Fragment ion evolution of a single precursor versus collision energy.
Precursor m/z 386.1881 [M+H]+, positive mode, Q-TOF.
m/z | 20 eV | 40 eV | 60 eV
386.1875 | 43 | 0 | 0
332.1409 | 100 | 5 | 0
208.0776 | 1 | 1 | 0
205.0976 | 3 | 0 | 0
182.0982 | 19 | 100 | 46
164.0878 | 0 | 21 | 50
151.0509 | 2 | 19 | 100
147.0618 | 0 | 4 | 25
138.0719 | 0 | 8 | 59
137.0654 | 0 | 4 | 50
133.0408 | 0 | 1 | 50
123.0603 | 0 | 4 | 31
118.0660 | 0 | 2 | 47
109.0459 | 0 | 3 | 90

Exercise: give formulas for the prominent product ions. 332.1409 C17H19FN3O3+, 182.0982 C10H13FNO+, 164.0878 C10H11FN+, 147.0618 C10H8F+, 138.0719 C8H9FN+, 137.0654 C8H8FN+, 123.0603 C8H8F+, 109.0459 C7H6F+. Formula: C21H24FN3O3. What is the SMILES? O=C(NCc1ccnc(OCC2CC2)c1)N1CCOC(c2ccccc2F)C1.
